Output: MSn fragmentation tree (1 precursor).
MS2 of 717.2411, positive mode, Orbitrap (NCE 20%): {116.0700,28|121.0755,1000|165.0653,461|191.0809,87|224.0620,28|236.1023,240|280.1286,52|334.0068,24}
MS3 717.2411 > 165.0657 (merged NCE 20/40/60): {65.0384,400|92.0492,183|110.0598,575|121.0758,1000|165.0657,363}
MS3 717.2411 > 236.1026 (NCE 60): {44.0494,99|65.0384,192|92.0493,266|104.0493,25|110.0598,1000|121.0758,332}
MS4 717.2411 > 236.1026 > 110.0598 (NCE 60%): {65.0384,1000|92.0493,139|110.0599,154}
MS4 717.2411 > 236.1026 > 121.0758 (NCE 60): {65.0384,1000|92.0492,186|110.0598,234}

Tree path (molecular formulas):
C35H35F2N8O5S+ -(C27H26F2N6O3S)-> C8H9N2O2+
adduct: [M]+
formula: C35H35F2N8O5S+
class: Carboxylic acids and derivatives / Amino acids, peptides, and analogues
smiles: CNCC(=O)OCc1cccnc1N(C)C(=O)OC(C)[n+]1cnn(CC(O)(c2cc(F)ccc2F)C(C)c2nc(-c3ccc(C#N)cc3)cs2)c1
name: Isavuconazonium
